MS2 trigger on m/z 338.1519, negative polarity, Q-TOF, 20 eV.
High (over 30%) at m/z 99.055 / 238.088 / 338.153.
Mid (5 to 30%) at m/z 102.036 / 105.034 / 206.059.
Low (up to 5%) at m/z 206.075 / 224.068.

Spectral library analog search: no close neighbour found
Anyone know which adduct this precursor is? [M-H]-
Possible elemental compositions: C19H21N3O3 (+2.6 ppm), C10H26N7O2PS (-4.3 ppm), C9H22ClF4N7 (+9.0 ppm); 44 CHNOPSFCl formulas within 10 ppm
Predicted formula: C19H21N3O3
MS2 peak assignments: 238.088 C15H12NO2-; 105.034 C7H5O-; 102.036 C7H4N-; 99.055 C4H7N2O-
Q: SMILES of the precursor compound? COc1ccccc1C(NC(=O)N1CCNC(=O)C1)c1ccccc1
